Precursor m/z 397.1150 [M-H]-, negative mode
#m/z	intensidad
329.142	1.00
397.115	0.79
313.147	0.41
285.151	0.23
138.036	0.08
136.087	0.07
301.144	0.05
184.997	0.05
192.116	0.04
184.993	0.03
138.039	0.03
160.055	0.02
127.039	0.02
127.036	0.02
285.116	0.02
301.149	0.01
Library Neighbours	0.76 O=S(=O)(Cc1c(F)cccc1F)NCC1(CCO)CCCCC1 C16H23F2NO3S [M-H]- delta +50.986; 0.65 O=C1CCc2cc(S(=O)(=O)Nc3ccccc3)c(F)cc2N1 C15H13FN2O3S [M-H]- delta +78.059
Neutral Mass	398.1224
Formula	C17H20F2N4O3S
Precursor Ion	C17H19F2N4O3S-
Fragments	136.087 C7H10N3-
Smiles	CCn1nccc1N1CCCC(NS(=O)(=O)Cc2c(F)cccc2F)C1=O
Name	1-(2,6-difluorophenyl)-N-[1-(1-ethyl-1H-pyrazol-5-yl)-2-oxopiperidin-3-yl]methanesulfonamide
Instrument	Bruker timsTOF Pro 2
Collision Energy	20 eV
Ccs	186.6
